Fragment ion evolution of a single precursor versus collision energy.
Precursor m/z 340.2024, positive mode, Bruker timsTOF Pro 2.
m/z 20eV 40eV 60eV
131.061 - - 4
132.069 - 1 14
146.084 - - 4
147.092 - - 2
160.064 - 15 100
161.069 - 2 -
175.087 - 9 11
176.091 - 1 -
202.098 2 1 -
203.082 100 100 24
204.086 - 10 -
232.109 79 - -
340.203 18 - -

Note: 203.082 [C11H11N2O2+] is the top peak at low CE, replaced by 160.064 [C9H8N2O+] once the energy is high.
{"adduct": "[M+H]+", "formula": "C20H25N3O2", "smiles": "N1(C)c2ccc(C(=O)N3CC(C4CC4)C3C3CC3)cc2NC(=O)C1C"}
